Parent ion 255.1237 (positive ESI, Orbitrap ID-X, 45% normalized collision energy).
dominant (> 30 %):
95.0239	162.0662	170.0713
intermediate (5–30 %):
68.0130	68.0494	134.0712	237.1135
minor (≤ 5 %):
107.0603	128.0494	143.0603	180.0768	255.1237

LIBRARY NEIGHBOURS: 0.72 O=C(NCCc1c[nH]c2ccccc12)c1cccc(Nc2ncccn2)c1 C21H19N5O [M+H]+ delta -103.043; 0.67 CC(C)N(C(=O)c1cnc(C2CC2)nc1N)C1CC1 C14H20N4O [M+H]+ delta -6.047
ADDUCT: [M+H]+
CANDIDATE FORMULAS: C14H22S2 (+0.5 ppm), C14H14N4O (-1.3 ppm), C9H14F4N4 (+3.8 ppm), C11H20F2O2S (+4.8 ppm); 9 CHNOPSFCl formulas within 5 ppm
FORMULA: C14H14N4O
PRECURSOR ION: C14H15N4O+
SMILES: c1cccc(NC(=O)c2cnc(C3CC3)nc2N)c1
